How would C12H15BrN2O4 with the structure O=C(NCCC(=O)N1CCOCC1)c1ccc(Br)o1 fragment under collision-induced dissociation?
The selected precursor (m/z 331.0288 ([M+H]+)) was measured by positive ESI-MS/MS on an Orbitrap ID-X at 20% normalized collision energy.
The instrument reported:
     mass    height annotation
=============================
  88.0752        39  C4H10NO+
 142.0858         4 C7H12NO2+
 172.9234         3 C5H2BrO2+
 201.9493        19 C6H5BrNO2+
 243.9599       100 C8H7BrNO3+
 331.0284         6 C12H16BrN2O4+
